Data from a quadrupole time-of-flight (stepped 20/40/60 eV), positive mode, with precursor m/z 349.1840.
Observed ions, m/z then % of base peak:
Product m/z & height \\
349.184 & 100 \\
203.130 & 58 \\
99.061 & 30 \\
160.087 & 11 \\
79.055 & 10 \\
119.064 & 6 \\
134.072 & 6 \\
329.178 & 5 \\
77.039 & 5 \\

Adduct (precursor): [M+H]+
Identify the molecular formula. C18H22F2N4O
SMILES: O=C(C1CCC(F)(F)CC1)N1CCN(c2nc3ccccc3[nH]2)CC1
